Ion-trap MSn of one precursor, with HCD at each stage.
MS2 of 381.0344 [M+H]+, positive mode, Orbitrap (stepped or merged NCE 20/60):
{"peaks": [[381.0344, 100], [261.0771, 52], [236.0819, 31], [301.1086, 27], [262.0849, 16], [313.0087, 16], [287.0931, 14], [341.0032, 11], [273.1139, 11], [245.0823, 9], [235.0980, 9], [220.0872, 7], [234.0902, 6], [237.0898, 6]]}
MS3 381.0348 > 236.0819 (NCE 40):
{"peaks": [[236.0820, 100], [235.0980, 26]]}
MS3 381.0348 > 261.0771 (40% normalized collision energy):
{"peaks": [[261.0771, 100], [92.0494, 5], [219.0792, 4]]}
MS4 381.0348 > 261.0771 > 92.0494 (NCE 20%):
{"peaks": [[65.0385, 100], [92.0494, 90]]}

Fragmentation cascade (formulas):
C18H14BrN4O+ -(C3H5Br)-> C15H9N4O+ -(C9H3N3O)-> C6H6N+
1. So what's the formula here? C18H13BrN4O
2. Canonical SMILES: c1(Nc2cccc(Br)c2)ncnc2ccc(NC(=O)C#CC)cc12
